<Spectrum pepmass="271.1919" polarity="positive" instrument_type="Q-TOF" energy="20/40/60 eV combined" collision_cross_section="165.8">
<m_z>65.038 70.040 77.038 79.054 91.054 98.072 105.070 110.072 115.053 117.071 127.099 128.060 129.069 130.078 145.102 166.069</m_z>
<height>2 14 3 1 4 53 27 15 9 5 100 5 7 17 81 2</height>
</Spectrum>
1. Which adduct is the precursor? [M+H]+
2. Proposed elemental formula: C16H22N4
3. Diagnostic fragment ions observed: 91.054 = benzyl/tropylium, 77.038 = phenyl
4. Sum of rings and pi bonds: 8
5. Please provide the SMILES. CCn1cnnc1CNC1c2cc(C)ccc2CC1C
